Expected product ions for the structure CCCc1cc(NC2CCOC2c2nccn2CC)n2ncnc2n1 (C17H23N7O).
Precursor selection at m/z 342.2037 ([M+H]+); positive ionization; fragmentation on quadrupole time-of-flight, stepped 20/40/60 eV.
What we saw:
        mz  Intensity
=====================
   342.204        100
   324.194         27
   312.194          6
   258.161          9
   240.150         23
   228.150          7
   196.088          4
   165.103         23
   147.092          3
   137.108         11
   137.073         18
   135.092          6
   123.092          4
   121.077          4
   119.061          5
   109.077         11
   107.061          3
    81.046          4
CCS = 184.1
